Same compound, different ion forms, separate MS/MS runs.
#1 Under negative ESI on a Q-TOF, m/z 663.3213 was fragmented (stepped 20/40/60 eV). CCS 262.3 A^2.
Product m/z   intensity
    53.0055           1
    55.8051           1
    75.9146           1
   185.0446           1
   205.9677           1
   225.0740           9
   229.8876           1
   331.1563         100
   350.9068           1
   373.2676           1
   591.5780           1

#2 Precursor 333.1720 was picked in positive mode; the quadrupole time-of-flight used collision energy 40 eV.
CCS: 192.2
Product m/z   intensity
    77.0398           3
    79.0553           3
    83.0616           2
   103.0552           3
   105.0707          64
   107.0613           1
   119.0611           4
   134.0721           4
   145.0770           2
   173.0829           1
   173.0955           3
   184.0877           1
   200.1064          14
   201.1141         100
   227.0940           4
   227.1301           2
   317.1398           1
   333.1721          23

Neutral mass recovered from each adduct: 332.1643 from 663.3213 as [2M-H]-; 332.1647 from 333.1720 as [M+H]+.
Formula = C20H20N4O
Fragments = from the [2M-H]- precursor, 331.1563 C20H19N4O-
Smiles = CC(C(=O)Nc1cccc(-c2nc(C3CC3)n[nH]2)c1)c1ccccc1
Name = N-[3-(3-cyclopropyl-1H-1,2,4-triazol-5-yl)phenyl]-2-phenylpropanamide
